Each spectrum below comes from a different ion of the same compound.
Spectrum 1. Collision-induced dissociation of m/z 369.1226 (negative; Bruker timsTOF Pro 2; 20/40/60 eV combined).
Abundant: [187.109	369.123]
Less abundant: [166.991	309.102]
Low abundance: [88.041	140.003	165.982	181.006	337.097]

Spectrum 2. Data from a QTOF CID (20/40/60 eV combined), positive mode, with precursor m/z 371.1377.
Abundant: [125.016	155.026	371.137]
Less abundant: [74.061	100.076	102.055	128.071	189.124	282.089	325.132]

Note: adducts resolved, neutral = 370.1299 from 369.1226 as [M-H]-; 370.1304 from 371.1377 as [M+H]+.
Molecular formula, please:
C17H23ClN2O5
Can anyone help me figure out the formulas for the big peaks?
from the [M-H]- precursor, 309.102 C15H18ClN2O3-; 187.109 C8H15N2O3-; 166.991 C8H4ClO2-
What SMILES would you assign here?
COc1ccc(Cl)cc1CC(=O)N1CCOC(CN(C)CC(=O)O)C1
